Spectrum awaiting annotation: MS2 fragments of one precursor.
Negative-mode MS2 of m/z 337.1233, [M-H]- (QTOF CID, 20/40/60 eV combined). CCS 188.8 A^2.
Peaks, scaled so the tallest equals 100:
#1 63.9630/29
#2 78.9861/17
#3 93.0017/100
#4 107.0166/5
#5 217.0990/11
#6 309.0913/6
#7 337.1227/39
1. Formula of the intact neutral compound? C16H22N2O4S
2. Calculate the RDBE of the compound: 7
3. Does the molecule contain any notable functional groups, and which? amide, lactam, benzene ring
4. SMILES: CCS(=O)(=O)CCNC(=O)c1ccc(N2CCCCC2=O)cc1
